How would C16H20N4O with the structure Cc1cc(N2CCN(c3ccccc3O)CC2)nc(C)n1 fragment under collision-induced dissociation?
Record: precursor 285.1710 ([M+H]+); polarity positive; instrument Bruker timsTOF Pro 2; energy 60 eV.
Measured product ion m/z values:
109.0763 : 100 <C6H9N2+>
83.0604 : 82 <C4H7N2+>
123.0899 : 75 <C7H11N2+>
79.0543 : 70 <C6H7+>
77.0388 : 69 <C6H5+>
150.1031 : 66 <C8H12N3+>
136.0871 : 60 <C7H10N3+>
106.0652 : 59 <C7H8N+>
